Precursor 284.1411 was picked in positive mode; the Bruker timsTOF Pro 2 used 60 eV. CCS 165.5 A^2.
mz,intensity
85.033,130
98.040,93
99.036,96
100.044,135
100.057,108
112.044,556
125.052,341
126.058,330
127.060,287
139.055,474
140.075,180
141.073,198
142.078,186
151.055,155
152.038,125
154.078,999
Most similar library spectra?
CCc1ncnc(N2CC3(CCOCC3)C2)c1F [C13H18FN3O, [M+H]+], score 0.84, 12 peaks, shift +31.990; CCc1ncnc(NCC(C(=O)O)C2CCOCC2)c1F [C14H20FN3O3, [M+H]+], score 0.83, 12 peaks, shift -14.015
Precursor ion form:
[M+H]+
Neutral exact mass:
283.1332
Which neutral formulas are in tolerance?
C13H18FN3O3 (+2.1 ppm), C13H21N3O2S (-5.7 ppm), C7H19FN7O2P (+5.8 ppm); 21 CHNOPSFCl formulas within 10 ppm
Determine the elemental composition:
C13H18FN3O3
MS2 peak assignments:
154.078 C7H9FN3+, 125.052 C6H6FN2+, 112.044 C5H5FN2+
Resolved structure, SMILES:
CCc1ncnc(N2CC(C)OC(C(=O)OC)C2)c1F
